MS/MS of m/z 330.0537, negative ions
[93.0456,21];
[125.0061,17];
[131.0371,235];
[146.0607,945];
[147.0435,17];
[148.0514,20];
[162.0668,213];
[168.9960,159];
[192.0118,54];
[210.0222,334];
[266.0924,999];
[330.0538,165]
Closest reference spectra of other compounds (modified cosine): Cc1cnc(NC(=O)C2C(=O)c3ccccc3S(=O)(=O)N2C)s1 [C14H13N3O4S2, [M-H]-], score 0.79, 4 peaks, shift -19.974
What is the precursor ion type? [M-H]-
Formula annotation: C15H13N3O4S
Major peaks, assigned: 266.0924 C15H12N3O2-; 210.0222 C9H8NO3S-; 162.0668 C8H8N3O-; 146.0607 C9H8NO-; 131.0371 C8H5NO-
What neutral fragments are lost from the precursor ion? O2S (sulfur dioxide) to 266.0924
Identify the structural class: Organoheterocyclic compounds / Benzothiazines
Structure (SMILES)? CN1C(C(=O)Nc2ccccn2)=C(O)c2ccccc2S1(=O)=O
Known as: piroxicam
Which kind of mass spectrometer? Orbitrap ID-X
CE: NCE 20
